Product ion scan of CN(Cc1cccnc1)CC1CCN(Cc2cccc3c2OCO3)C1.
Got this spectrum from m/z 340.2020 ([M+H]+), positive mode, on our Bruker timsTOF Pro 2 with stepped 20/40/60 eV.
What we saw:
- (135.045,100) [C8H7O2+]
- (340.202,66) [C20H26N3O2+]
- (77.039,17) [C6H5+]
- (94.065,13) [C6H8N+]
- (92.050,10) [C6H6N+]
- (218.118,9) [C13H16NO2+]
- (79.054,9) [C6H7+]
- (105.034,7) [C7H5O+]
- (135.092,5) [C8H11N2+]
- (228.102,5) [C14H14NO2+]
- (247.144,4) [C14H19N2O2+]
- (137.108,3) [C8H13N2+]
Collision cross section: 173.3
